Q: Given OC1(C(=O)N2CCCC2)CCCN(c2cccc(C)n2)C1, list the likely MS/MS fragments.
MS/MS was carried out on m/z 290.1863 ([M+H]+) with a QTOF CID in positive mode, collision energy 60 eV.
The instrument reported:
short, <5%: [94.066 [C6H8N+]	108.069 [C6H8N2+]	158.084 [C10H10N2+]	161.107 [C10H13N2+]]
medium, 5-30%: [99.069 [C5H9NO+]	133.077 [C8H9N2+]	163.087 [C9H11N2O+]	173.108 [C11H13N2+]	191.118 [C11H15N2O+]]
tall, >30%: [92.050 [C6H6N+]	121.077 [C7H9N2+]	135.092 [C8H11N2+]]
